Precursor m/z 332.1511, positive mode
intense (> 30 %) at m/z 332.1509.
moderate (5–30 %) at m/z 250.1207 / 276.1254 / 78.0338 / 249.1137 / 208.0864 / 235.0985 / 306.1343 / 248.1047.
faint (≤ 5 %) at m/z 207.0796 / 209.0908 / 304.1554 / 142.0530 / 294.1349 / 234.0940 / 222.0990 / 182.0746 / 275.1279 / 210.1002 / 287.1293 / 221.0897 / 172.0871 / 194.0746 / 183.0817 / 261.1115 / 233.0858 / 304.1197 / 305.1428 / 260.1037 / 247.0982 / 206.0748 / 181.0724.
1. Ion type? [M+H]+
2. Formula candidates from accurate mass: C19H17N5O (+1.6 ppm), C19H25NS2 (+3.0 ppm), C11H21F4N5S (-4.7 ppm), C9H23FN5O5P (+5.3 ppm), C16H23F2NO2S (+6.2 ppm); 43 CHNOPSFCl formulas within 10 ppm
3. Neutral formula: C19H17N5O
4. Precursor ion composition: C19H18N5O+
5. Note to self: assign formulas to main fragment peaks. 306.1343 C17H16N5O+; 304.1554 C18H18N5+; 294.1349 C16H16N5O+; 276.1254 C16H14N5+; 249.1137 C15H13N4+; 235.0985 C14H11N4+; 78.0338 C5H4N+
6. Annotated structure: C#CCNC(=O)c1cc(C2CC2)nc2c1c(C)nn2-c1ccccn1
7. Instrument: Bruker timsTOF Pro 2
8. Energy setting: stepped 20/40/60 eV
9. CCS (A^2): 181.6
